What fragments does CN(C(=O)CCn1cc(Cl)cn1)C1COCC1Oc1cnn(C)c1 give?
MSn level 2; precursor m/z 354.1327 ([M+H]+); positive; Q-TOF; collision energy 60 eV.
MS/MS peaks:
70.0658,"7"
72.0458,"6"
82.0664,"9"
84.0810,"31"
86.0606,"10"
94.0660,"8"
97.0407,"5"
99.0555,"21"
100.0771,"10"
111.0554,"5"
138.0917,"100"
Collision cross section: 174.9
